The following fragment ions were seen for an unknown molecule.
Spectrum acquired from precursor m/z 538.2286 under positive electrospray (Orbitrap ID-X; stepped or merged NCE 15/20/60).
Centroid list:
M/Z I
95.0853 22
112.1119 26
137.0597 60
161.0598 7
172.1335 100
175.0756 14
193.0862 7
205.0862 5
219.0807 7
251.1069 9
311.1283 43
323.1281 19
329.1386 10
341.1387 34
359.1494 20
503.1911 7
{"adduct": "[M+NH4]+", "formula": "C26H32O11", "smiles": "O(c1ccc(C2Oc3c(OC)cc(C=CCO)cc3C2CO)cc1OC)C1OC(CO)C(O)C(O)C1O", "name": "Dehydrodiconiferyl alcohol 4-O-beta-D-glucopyranoside", "reported_from": "Pedicularis torta, Pedicularis longiflora"}
